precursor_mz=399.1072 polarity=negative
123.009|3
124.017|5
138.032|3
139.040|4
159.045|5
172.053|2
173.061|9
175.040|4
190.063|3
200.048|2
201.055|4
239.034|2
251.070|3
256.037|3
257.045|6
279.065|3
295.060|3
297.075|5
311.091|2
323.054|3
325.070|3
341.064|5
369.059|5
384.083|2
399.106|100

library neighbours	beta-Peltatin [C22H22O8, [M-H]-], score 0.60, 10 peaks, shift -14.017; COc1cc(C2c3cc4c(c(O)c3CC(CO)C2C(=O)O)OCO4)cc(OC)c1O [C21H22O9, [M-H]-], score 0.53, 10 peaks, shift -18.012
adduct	[M-H]-
candidate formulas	C12H25ClF4N4S2 (-0.1 ppm), C11H22Cl2N8O4 (+0.9 ppm), C21H20O8 (-3.4 ppm); 91 CHNOPSFCl formulas within 5 ppm
formula	C21H20O8
class	Lignans, neolignans and related compounds / Lignan lactones
np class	Shikimates and Phenylpropanoids; Lignans
smiles	COc1cc(C2c3cc4c(c(O)c3CC3COC(=O)C32)OCO4)cc(OC)c1O
name	4-hydroxy-9-(4-hydroxy-3,5-dimethoxy-phenyl)-5a,6,8a,9-tetrahydro-5H-isobenzofuro[6,5-f][1,3]benzodioxol-8-one
main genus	Podophyllum
instrument	Orbitrap ID-X
collision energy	stepped or merged NCE 20/45/60
